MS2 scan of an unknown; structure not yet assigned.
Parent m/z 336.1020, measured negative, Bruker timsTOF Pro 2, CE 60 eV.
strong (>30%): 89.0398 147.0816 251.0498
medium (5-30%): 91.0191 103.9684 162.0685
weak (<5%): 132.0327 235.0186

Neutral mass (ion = [M-H]-): 336.1020 + 1.0073 = 337.1093 Da.
Formula: C15H19N3O4S, -1.0 ppm, RDBE 8 (one of 68 candidates at 10 ppm).
Peak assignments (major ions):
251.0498 C11H11N2O3S-, loss of C4H7NO
235.0186 C10H7N2O3S-, loss of C5H11NO
147.0816 C10H11O-, loss of C5H7N3O3S
91.0191 C6H3O-, loss of C9H15N3O3S
89.0398 C7H5-, loss of C8H13N3O4S
This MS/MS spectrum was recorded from CCCc1nnc(NS(=O)(=O)c2cccc3c2OC(C)(C)C3)o1, which has the formula C15H19N3O4S.
